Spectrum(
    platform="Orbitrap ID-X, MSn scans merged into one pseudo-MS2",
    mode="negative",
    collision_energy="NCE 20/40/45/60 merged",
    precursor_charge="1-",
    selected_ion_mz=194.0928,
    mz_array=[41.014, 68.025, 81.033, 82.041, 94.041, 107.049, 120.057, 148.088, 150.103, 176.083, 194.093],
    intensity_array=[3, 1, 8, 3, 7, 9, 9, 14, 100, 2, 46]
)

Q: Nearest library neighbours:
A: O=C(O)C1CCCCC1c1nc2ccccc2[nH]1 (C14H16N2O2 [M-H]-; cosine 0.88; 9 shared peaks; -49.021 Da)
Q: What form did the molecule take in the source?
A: [M-H]-
Q: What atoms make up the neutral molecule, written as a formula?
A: C9H13N3O2
Q: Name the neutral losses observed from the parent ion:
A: CO2 (carbon dioxide) to 150.103; CH2O2 (formic acid (or H2O + CO)) to 148.088
Q: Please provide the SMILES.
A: O=C(O)C1CCC(c2ncn[nH]2)CC1
